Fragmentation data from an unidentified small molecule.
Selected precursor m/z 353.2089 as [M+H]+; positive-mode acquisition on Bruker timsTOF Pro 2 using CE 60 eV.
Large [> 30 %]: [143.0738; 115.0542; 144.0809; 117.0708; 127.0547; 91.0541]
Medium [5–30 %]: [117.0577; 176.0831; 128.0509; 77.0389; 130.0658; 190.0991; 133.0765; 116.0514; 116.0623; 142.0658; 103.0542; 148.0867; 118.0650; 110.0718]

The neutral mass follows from [M+H]+ as 353.2089 - 1.0073 = 352.2016 Da.
There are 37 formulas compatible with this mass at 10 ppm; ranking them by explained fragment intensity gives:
C19H24N6O +1.3 ppm, 100%
C16H25FN6O2 -1.9 ppm, 100%
C17H29N4O2P -3.4 ppm, 100%
C16H28N6OS -8.3 ppm, 100%
C19H29FN2OS +9.0 ppm, 90%
Fragment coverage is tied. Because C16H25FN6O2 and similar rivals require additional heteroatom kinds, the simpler C19H24N6O is chosen (+1.3 ppm; RDBE 11).
My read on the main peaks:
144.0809 C10H10N+, loss of C9H15N5O
143.0738 C10H9N+, loss of C9H16N5O
127.0547 C10H7+, loss of C9H18N6O
117.0708 C9H9+, loss of C10H16N6O
117.0577 C8H7N+, loss of C11H18N5O
115.0542 C9H7+, loss of C10H18N6O
91.0541 C7H7+, loss of C12H18N6O; benzyl/tropylium
Fragment-to-structure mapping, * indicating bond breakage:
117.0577 *NC(C)c1ccccc1*
Verdict: {[(2R,3S)-2-(1H-pyrazol-4-yl)oxan-3-yl]methyl}({1-[2-(1H-1,2,3-triazol-1-yl)phenyl]ethyl})amine, formula C19H24N6O, SMILES CC(NCC1CCCOC1c1cn[nH]c1)c1ccccc1-n1ccnn1.
